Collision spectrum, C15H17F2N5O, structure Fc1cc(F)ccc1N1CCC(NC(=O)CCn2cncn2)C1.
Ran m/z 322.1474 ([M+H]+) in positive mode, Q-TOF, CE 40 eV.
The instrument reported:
mass: 182.078; 140.031; 142.047; 180.063; 253.115; 199.105; 197.088; 124.076; 154.046
norm. int.: 100; 22; 13; 9; 8; 7; 3; 3; 2
ion: C10H10F2N+; C7H4F2N+; C7H6F2N+; C10H8F2N+; C13H15F2N2O+; C10H13F2N2+; C10H11F2N2+; C7H10NO+; C8H6F2N+
Ion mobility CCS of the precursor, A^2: 171.0
